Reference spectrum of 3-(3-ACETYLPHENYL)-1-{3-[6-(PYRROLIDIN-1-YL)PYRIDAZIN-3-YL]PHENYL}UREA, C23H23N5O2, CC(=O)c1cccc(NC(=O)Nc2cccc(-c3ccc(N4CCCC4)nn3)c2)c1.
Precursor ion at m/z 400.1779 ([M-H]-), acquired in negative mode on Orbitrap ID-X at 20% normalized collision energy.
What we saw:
# m/z  intensità
134.0600  100
239.1284  27
160.0391  12
